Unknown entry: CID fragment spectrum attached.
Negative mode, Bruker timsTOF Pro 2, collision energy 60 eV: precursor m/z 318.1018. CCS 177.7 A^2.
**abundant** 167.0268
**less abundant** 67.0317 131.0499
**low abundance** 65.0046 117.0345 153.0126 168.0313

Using [M-H]-, the arithmetic 318.1018 + 1.0073 gives 319.1091 Da for M.
Mass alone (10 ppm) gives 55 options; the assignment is C16H18ClN3O2, error +1.0 ppm, RDBE 9.
Product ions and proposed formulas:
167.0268 C9H8ClO-, loss of C7H9N3O
131.0499 C9H7O-, loss of C7H10ClN3O
67.0317 C3H3N2-, loss of C13H14ClNO2
Parts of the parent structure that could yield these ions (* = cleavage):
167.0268 *C1COc2ccc(Cl)cc2C1
131.0499 *c1ccc2c(c1)CC(*)CO2
67.0317 *n1cccn1
Here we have 6-chloro-N-[3-(1H-pyrazol-1-yl)propyl]-3,4-dihydro-2H-1-benzopyran-3-carboxamide, C16H18ClN3O2, whose SMILES is O=C(NCCCn1cccn1)C1COc2ccc(Cl)cc2C1.
